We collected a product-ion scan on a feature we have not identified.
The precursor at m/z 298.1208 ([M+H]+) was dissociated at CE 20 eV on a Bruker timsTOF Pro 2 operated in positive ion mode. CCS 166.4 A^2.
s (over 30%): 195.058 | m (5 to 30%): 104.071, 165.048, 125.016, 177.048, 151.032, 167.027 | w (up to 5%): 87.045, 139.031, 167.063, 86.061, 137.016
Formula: C15H20ClNO3
Groups: carboxylic acid, secondary amine, benzene ring, aryl chloride
Smiles: c1(Cl)ccc(C2(NCCCC(=O)O)CCOCC2)cc1
